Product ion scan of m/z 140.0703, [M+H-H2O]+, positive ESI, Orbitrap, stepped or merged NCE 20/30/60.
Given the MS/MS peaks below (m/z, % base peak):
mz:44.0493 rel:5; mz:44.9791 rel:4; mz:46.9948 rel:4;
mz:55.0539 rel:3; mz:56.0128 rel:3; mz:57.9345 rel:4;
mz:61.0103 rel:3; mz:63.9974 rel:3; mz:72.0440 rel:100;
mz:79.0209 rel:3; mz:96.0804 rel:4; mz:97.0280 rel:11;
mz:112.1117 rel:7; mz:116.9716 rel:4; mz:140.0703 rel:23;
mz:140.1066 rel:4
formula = C7H11NO3
smiles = CN(C)C(=O)C1(C(=O)O)CC1
